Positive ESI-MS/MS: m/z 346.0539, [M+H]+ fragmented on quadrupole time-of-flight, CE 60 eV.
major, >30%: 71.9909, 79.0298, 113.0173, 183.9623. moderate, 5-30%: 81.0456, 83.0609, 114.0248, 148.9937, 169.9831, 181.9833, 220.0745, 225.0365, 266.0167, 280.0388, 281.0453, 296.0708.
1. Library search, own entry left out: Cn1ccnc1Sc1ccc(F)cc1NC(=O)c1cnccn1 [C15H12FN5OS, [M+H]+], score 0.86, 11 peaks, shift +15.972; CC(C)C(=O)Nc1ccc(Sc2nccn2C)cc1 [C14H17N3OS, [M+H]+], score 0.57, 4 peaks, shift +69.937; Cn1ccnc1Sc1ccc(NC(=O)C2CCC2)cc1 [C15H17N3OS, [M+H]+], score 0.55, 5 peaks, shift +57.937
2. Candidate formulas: C14H10F3NO6 (+1.7 ppm), C15H12ClN5OS (+4.4 ppm), C14H12N5O2PS (+4.9 ppm), C13H12FNO9 (-8.7 ppm); 105 CHNOPSFCl formulas within 10 ppm
3. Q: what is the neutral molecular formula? C15H12ClN5OS
4. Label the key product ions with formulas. 183.9623 C7H3ClNOS+; 113.0173 C4H5N2S+; 79.0298 C4H3N2+
5. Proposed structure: Cn1ccnc1Sc1ccc(Cl)cc1NC(=O)c1cnccn1
